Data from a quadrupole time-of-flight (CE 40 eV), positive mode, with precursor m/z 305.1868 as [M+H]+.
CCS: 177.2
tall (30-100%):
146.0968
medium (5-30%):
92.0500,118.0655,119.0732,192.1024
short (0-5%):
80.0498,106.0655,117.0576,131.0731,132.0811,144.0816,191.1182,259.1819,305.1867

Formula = C17H24N2O3
Smiles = CC(C)CC(NC(=O)C1(c2cccnc2)CCCC1)C(=O)O
